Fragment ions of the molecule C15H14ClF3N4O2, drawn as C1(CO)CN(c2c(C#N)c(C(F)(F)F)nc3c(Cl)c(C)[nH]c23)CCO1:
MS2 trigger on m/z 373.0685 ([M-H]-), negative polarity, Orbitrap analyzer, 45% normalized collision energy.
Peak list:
<mz_array>299.030 273.999 272.007 373.067 313.046 258.004 238.023 325.046 317.041 272.991 355.056 287.031</mz_array>
<intensity_array>100 84 75 67 57 24 23 22 20 18 17 17</intensity_array>
<ann>"C12H7ClF3N4-" "" "" "C15H13ClF3N4O2-" "C13H9ClF3N4-" "C10H4ClF3N3-" "" "C14H9ClF3N4-" "C15H8ClF2N4-" "" "C15H11ClF3N4O-" "C11H7ClF3N4-"</ann>
